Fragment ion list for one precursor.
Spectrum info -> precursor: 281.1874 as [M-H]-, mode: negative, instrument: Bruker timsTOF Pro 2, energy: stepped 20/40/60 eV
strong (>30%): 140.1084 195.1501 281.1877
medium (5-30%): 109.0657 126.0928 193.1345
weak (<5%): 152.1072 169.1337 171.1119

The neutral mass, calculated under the [M-H]- assumption, is 281.1874 + 1.0073 = 282.1947 Da.
Against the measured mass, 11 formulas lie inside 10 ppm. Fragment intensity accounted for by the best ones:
C15H26N2O3 +1.2 ppm, 100%
C8H26N8OS -1.2 ppm, 86%
C9H27N6O2P +4.8 ppm, 92%
C8H23FN8O2 +6.6 ppm, 92%
C15H26N2O3 is favoured by the fragmentation data (+1.2 ppm; RDBE 4).
Assign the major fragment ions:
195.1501 C11H19N2O-, loss of C4H6O2
193.1345 C11H17N2O-, loss of C4H8O2
169.1337 C9H17N2O-, loss of C6H8O2
152.1072 C9H14NO-, loss of C6H11NO2
140.1084 C8H14NO-, loss of C7H11NO2
126.0928 C7H12NO-, loss of C8H13NO2
109.0657 C7H9O-, loss of C8H16N2O2
Explained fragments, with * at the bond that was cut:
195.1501 *N1CCN(C(=O)CC2CCCC2)CC1
193.1345 *N1CCN(C(=O)CC2CCCC2)CC1
169.1337 *CC(=O)N1CCN(C(C)C*)CC1
126.0928 *N(*)C(=O)CC1CCCC1
Result: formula C15H26N2O3, SMILES CC(CC(=O)O)N1CCN(C(=O)CC2CCCC2)CC1
